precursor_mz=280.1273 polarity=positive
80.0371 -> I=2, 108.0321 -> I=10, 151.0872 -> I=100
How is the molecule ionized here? [M+H]+
Possible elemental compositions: C11H16F3N3O2 (+2.0 ppm), C14H15F2N3O (+6.1 ppm), C8H17N5O6 (+7.7 ppm), C13H23ClFNS (-8.4 ppm); 15 CHNOPSFCl formulas within 10 ppm
Which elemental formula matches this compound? C11H16F3N3O2
Which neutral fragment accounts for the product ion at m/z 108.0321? C6H13F3NO
Sum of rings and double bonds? 4
Propose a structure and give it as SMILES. CC(C)Cc1cc(C(=O)NCC(O)C(F)(F)F)[nH]n1
Instrument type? Bruker timsTOF Pro 2
CE: 40 eV
CCS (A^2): 161.6
